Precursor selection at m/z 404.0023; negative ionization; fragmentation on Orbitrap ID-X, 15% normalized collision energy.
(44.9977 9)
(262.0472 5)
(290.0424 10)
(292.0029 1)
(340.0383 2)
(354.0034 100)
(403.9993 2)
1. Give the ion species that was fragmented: [M-H]-
2. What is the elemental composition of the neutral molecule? C16H8F5NO4S
3. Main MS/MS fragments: 290.0424 C15H7F3NO2-
4. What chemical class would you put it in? Organooxygen compounds / Ethers
5. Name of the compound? HIF-2alpha-IN-1
6. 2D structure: N#Cc1cc(F)cc(Oc2ccc3c(c2C(F)F)C(O)C(F)(F)S3(=O)=O)c1
